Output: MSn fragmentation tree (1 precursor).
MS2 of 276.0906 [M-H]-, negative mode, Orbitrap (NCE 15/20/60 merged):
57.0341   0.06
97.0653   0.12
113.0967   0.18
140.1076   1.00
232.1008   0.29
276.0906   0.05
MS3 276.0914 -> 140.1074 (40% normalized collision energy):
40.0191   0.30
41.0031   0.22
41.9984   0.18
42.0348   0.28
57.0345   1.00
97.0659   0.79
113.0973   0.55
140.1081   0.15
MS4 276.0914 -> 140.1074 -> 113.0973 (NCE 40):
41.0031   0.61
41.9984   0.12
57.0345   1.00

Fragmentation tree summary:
C11H18NO5S- -(C3H4O4S)-> C8H14NO- -(CHN)-> C7H13O-
Candidate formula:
C11H19NO5S
Any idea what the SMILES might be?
O=C(CCCCC)N1CCS(=O)(=O)CC1C(=O)O
Identify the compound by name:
4-Hexanoyl-1,1-dioxo-1,4-thiazinane-3-carboxylic acid
